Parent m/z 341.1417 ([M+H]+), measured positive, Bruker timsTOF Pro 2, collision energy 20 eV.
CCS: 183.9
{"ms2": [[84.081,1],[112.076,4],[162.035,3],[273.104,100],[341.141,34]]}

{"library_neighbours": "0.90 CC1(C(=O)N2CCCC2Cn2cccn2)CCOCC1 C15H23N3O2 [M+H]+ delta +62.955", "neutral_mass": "340.1336", "formula": "C18H17FN4O2", "smiles": "O=C(c1cc(-c2cccc(F)c2)no1)N1CCCC1Cn1cccn1", "name": "3-(3-fluorophenyl)-5-{2-[(1H-pyrazol-1-yl)methyl]pyrrolidine-1-carbonyl}-1,2-oxazole"}
